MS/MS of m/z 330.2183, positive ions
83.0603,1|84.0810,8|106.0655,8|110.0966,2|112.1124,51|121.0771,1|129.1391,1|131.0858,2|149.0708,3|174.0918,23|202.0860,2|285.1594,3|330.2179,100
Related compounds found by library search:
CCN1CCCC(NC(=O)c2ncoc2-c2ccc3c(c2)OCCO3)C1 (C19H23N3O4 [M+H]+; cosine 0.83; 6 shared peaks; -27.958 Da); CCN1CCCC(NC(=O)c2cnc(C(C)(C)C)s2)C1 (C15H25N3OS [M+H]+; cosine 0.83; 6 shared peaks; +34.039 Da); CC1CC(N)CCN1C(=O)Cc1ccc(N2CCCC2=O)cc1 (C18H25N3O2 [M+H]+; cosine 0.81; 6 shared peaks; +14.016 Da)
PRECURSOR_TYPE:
[M+H]+
Which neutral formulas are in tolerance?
C16H28FN3O3 (-1.4 ppm), C19H27N3O2 (+2.1 ppm), C16H31ClF3N (+4.0 ppm), C16H31N3O2S (-8.1 ppm), C17H26F3N3 (+9.5 ppm); 19 CHNOPSFCl formulas within 10 ppm
Predicted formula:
C19H27N3O2
Functional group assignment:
amide; lactam; tertiary amine; benzene ring; piperidine
What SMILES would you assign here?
CCN1CCC(NC(=O)Cc2ccc(N3CCCC3=O)cc2)CC1
Which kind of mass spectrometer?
Bruker timsTOF Pro 2
Energy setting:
stepped 20/40/60 eV
CCS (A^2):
174.2
